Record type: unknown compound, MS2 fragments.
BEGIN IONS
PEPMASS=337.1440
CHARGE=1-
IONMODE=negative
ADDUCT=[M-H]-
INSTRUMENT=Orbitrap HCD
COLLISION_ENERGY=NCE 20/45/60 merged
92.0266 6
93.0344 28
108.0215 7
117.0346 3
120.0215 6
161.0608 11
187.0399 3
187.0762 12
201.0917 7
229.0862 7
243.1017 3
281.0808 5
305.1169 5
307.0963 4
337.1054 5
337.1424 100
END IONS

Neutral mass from [M-H]-: 337.1440 + 1.0073 = 338.1513 Da.
29 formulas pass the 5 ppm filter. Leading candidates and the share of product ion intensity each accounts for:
C16H23ClN4O2 +1.0 ppm, 100%
C15H23N4O3P +1.5 ppm, 100%
C21H22O4 -1.6 ppm, 100%
C14H19FN6O3 +3.0 ppm, 100%
Tied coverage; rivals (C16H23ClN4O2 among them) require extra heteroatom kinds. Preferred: C21H22O4, -1.6 ppm, RDBE 11.
Annotated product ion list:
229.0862 C14H13O3-, loss of C7H8O
201.0917 C13H13O2-, loss of C8H8O2
187.0762 C12H11O2-, loss of C9H10O2
161.0608 C10H9O2-, loss of C11H12O2
120.0215 C7H4O2-, loss of C14H17O2
108.0215 C6H4O2-, loss of C15H17O2
93.0344 C6H5O-, loss of C15H16O3
Matched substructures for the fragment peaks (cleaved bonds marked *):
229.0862 *C(=O)C=Cc1cc(C(C)(C)C=C)c(O)cc1O
201.0917 *C=Cc1cc(C(C)(C)C=C)c(O)cc1O
161.0608 *C=CC(=O)c1ccc(OC)cc1
120.0215 *Oc1ccc(C(*)=O)cc1
Class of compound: Phenylpropanoids and polyketides > Linear 1,3-diarylpropanoids > Chalcones and dihydrochalcones
Annotation: C=CC(C)(C)c1cc(C=CC(=O)c2ccc(OC)cc2)c(O)cc1O, C21H22O4
